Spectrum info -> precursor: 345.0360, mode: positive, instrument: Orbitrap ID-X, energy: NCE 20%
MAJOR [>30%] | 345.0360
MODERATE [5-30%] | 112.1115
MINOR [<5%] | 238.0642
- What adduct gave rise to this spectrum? [M+H]+
- Proposed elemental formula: C14H18BrClN2O
- Top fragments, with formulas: 112.1115 C7H14N+
- Contained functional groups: amide, tertiary amine, benzene ring, pyrrolidine, aryl chloride, aryl bromide
- Annotation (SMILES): C(=O)(NCC1CCCN1CC)c1cc(Br)ccc1Cl
